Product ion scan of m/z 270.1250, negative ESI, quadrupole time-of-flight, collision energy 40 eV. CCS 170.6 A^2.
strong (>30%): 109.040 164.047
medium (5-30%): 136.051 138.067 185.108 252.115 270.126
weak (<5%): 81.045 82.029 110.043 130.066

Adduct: [M-H]-
Formula: C15H17N3O2
Smiles: Cc1cc(=O)[nH]c(CNC(=O)c2c(C)cccc2C)n1
